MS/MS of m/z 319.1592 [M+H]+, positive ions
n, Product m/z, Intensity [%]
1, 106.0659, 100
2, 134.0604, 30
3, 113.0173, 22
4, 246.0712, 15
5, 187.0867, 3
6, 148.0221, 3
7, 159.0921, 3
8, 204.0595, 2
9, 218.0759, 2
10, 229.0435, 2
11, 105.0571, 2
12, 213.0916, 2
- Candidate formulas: C8H24ClFN8S (+0.6 ppm), C16H22N4OS (+1.5 ppm), C9H23FN4O7 (-9.9 ppm); 33 CHNOPSFCl formulas within 10 ppm
- Which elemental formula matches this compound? C16H22N4OS
- Assign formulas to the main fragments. 246.0712 C12H12N3OS+; 134.0604 C8H8NO+; 113.0173 C4H5N2S+; 106.0659 C7H8N+
- NEUTRAL_LOSSES: C4H11N (diethylamine) to 246.0712
- Inferred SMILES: CCN(CC)Cc1csc(NC(=O)CCc2ccncc2)n1
- Which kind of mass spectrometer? Bruker timsTOF Pro 2
- Energy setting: 40 eV
- CCS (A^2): 165.1
